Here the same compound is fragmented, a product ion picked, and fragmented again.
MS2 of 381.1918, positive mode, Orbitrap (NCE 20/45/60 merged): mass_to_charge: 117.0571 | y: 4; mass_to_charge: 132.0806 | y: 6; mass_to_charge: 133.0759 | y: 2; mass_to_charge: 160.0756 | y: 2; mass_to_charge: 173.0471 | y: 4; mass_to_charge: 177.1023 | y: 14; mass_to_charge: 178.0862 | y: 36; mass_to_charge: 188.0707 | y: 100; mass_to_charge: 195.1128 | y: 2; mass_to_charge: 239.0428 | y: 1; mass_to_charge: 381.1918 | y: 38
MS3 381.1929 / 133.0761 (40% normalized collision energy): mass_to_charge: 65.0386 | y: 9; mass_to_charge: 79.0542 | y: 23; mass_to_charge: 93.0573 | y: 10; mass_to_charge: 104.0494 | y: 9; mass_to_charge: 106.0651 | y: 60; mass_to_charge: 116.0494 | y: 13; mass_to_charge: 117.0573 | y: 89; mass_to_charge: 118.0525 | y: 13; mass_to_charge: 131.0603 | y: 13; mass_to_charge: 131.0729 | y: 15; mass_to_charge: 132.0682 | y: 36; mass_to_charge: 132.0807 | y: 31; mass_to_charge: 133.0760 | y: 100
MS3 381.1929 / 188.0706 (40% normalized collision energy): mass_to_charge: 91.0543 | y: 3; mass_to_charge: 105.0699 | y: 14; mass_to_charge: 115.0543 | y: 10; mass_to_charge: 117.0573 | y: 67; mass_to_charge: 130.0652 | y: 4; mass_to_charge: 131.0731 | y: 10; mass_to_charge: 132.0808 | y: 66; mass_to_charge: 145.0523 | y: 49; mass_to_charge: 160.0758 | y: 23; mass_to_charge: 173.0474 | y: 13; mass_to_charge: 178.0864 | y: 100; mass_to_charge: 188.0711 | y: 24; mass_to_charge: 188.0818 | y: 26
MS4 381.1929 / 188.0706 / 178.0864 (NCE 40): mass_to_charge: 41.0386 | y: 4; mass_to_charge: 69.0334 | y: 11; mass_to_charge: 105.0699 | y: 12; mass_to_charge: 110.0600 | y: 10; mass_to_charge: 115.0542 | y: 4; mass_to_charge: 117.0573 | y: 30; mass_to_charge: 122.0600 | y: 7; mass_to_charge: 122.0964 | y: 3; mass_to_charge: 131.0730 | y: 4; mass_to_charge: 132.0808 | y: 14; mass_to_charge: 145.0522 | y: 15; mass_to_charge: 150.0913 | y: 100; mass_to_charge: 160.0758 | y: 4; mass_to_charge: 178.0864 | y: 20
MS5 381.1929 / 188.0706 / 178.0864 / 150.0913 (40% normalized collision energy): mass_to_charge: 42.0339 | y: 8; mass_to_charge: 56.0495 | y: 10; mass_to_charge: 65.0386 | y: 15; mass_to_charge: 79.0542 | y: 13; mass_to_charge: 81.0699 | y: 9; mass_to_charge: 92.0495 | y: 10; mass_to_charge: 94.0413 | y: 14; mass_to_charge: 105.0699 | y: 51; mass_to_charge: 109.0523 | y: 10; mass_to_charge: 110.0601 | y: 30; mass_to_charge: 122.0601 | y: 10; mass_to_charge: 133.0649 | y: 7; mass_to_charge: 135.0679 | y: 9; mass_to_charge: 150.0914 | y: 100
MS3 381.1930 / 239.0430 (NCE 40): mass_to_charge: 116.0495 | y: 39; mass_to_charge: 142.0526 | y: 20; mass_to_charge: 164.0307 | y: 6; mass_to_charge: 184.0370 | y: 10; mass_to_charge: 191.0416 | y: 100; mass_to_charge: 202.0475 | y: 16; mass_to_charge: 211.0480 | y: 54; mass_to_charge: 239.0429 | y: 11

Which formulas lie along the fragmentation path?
C21H25N4O3+, minus C13H16N2O3 gives C8H9N2+
C21H25N4O3+, minus C10H15N3O gives C11H10NO2+
Question: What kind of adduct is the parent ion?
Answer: [M+H]+
Question: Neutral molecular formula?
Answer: C21H24N4O3
Question: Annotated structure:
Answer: CC1(C)C(=O)Nc2cc(C(=O)NCc3cccc(N4CCOCC4)n3)ccc21
Question: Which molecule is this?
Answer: 3,3-dimethyl-N-{[6-(morpholin-4-yl)pyridin-2-yl]methyl}-2-oxo-2,3-dihydro-1H-indole-6-carboxamide
